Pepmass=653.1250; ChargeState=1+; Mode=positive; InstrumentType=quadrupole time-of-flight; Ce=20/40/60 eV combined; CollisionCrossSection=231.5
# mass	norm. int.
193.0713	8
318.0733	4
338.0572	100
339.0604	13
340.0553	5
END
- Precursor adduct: [2M+Na]+
- Based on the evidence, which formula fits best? C14H15ClFNO4
- Deduced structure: CC(Oc1ccc(F)cc1Cl)C(=O)N1CCCC1C(=O)O
